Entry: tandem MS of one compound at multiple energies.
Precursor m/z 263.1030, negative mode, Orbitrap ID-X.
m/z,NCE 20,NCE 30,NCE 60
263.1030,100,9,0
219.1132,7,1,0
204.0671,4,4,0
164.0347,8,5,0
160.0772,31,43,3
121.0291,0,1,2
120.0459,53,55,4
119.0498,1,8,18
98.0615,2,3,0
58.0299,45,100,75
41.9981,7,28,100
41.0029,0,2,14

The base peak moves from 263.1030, C13H15N2O4-, at the lowest energy to 41.9981, CNO-, at the highest.
ADDUCT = [M-H]-
FRAGMENTS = 160.0772 C10H10NO-; 120.0459 C7H6NO-; 58.0299 C2H4NO-; 41.9981 CNO-; 41.0029 C2HO-
FORMULA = C13H16N2O4
SMILES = CC(C)(CC(N)=O)NC(=O)c1ccc(C(=O)O)cc1
